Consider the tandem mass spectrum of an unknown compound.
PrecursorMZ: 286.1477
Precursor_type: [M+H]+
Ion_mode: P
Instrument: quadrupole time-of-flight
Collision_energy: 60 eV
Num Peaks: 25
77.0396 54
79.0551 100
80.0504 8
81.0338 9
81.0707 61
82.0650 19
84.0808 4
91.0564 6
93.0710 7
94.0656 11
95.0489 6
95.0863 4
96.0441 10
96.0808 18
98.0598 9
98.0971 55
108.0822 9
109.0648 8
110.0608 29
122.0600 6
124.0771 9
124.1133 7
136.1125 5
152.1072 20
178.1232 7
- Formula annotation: C14H23NO3S
- SMILES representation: CS(=O)(=O)CC1CCN(C(=O)C2CC2C2CC2)CC1
- Give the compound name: 1-[(1R,2S)-[1,1'-bi(cyclopropane)]-2-carbonyl]-4-(methanesulfonylmethyl)piperidine
